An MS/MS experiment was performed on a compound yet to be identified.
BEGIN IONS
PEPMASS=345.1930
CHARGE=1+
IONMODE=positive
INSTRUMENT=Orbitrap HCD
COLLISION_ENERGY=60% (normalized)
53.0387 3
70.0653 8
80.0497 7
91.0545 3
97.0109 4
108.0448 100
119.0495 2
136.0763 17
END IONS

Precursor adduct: [M+H]+. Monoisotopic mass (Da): 344.1848. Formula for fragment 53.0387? C4H5+. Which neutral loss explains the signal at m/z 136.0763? C10H15N3O2. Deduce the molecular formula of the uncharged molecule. C18H24N4O3. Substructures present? tertiary amine; urea; pyridine; pyrrolidine; furan. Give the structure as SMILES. CCOc1ccc(CN2CCC(NC(=O)NCc3ccco3)C2)cn1. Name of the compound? 3-{1-[(6-ETHOXYPYRIDIN-3-YL)METHYL]PYRROLIDIN-3-YL}-1-[(FURAN-2-YL)METHYL]UREA.
